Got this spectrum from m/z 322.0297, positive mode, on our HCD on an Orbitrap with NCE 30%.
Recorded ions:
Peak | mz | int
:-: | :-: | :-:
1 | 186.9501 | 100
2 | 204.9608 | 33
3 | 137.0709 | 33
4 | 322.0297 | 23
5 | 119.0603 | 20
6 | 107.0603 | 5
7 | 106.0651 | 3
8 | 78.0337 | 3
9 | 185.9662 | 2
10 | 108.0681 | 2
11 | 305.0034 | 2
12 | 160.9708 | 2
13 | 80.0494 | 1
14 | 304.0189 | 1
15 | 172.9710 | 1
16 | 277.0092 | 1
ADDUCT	[M+H]+
FORMULA	C12H12BrN5O
SMILES	CC(=NNC(=O)c1nn(C)cc1Br)c1ccncc1
NAME	4-bromo-1-methyl-N'-[1-(4-pyridinyl)ethylidene]-1H-pyrazole-3-carbohydrazide
